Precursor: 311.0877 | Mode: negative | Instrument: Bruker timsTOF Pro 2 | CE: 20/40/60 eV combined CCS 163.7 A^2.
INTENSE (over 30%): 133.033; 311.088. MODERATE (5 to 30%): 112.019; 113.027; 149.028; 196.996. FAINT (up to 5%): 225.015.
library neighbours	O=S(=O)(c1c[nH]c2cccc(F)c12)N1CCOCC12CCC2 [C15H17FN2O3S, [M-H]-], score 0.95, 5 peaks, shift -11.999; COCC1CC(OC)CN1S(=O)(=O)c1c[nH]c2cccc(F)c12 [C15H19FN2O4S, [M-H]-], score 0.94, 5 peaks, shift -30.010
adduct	[M-H]-
candidate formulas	C14H14F6O (+0.3 ppm), C14H15ClF2N4 (-1.1 ppm), C14H17FN2O3S (+1.9 ppm), C16H18ClFO3 (+6.8 ppm), C9H20N4O4S2 (+7.6 ppm); 56 CHNOPSFCl formulas within 10 ppm
formula	C14H17FN2O3S
smiles	C=CCN(CCOC)S(=O)(=O)c1c[nH]c2cccc(F)c12
